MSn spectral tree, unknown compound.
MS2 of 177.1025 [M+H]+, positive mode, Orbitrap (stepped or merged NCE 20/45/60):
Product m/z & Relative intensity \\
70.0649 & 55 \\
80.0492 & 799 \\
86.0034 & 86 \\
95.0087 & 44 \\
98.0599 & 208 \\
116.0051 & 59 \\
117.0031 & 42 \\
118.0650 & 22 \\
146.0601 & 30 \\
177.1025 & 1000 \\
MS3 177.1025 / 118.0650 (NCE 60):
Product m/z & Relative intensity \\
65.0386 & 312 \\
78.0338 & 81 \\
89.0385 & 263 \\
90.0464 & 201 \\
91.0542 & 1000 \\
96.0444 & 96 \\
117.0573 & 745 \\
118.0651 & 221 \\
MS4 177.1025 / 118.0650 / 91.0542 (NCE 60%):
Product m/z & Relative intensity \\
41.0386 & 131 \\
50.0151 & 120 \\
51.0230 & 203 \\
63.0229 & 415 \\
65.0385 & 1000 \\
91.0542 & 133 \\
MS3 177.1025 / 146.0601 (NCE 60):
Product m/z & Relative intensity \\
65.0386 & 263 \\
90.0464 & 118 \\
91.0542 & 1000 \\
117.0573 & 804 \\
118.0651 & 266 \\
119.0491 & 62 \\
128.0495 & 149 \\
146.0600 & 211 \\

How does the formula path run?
C10H13N2O+, minus C2H5NO gives C8H8N+, minus CHN gives C7H7+
C10H13N2O+, minus CH5N gives C9H8NO+
- Write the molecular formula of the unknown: C10H12N2O
- Best-matching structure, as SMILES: CN1C(=O)CCC1c1cccnc1
- Record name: cotinine
- Which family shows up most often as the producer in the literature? Solanaceae
